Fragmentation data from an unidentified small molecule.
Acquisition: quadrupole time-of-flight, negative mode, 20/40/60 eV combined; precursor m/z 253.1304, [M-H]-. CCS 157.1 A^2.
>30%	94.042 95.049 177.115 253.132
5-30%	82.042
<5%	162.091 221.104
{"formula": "C11H18N4O3", "groups": "carboxylic acid, methoxy, tertiary amine, pyrrolidine", "smiles": "COCC1(C(=O)O)CCCN1Cc1cnnn1C", "name": "2-(methoxymethyl)-1-[(1-methyl-1H-1,2,3-triazol-5-yl)methyl]pyrrolidine-2-carboxylic acid"}
